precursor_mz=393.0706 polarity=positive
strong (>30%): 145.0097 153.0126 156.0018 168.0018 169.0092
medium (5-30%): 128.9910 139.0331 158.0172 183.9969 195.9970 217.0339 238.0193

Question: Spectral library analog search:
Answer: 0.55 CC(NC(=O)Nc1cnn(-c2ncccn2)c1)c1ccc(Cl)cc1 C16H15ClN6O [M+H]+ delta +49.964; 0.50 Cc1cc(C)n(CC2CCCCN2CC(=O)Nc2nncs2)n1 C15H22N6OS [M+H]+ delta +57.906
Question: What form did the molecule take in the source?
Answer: [M+H]+
Question: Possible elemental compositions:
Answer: C13H21Cl2F2N2O3P (-0.4 ppm), C16H14ClFN6OS (+2.8 ppm), C14H26Cl2O4S2 (-4.2 ppm), C11H17N6O6PS (-8.8 ppm); 222 CHNOPSFCl formulas within 10 ppm
Question: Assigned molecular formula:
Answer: C16H14ClFN6OS
Question: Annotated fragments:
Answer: 153.0126 C6H5N2OS+
Question: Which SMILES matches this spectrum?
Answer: CN1CCc2nc(NC(=O)c3cn(-c4cccc(Cl)c4F)nn3)sc2C1
Question: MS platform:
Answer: Bruker timsTOF Pro 2
Question: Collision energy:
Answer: 60 eV
Question: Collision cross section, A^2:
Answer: 201.8
